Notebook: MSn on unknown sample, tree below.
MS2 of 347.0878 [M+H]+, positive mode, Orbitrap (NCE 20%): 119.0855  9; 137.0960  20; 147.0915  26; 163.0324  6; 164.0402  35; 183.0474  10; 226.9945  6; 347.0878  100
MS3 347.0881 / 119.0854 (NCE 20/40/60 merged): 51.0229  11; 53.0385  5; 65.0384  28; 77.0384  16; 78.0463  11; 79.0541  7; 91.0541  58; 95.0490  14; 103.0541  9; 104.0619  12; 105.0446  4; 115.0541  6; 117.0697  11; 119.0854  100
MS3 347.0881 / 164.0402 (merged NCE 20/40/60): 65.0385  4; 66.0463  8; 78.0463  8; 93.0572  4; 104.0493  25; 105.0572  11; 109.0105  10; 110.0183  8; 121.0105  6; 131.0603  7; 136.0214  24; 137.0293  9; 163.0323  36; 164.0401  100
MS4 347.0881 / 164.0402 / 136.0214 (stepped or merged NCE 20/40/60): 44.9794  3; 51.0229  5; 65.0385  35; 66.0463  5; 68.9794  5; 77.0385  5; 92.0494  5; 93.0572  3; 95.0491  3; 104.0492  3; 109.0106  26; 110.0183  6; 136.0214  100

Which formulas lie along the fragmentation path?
C17H19N2O2S2+, minus C8H8N2O2S2 gives C9H11+
C17H19N2O2S2+, minus C9H11O2S gives C8H8N2S+, minus CH2N gives C7H6NS+
1. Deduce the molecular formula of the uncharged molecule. C17H18N2O2S2
2. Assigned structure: Cc1cc(C)c(S(=O)(=O)Nc2nc3c(C)cccc3s2)c(C)c1
